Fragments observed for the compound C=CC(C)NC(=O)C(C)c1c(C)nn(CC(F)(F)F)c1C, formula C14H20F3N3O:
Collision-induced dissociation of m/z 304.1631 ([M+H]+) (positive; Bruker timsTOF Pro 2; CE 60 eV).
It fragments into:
**large (>30%)** 150.053 / 205.096 [C9H12F3N2+] / 135.092 [C8H11N2+] / 130.047 / 124.037
**medium (5-30%)** 80.050 [C5H6N+] / 81.058 [C5H7N+] / 122.084 [C7H10N2+] / 121.077 [C7H9N2+] / 96.081 [C6H10N+] / 123.092 [C7H11N2+] / 165.082 [C9H10FN2+] / 82.065 [C5H8N+] / 94.065 [C6H8N+] / 185.089 / 104.031
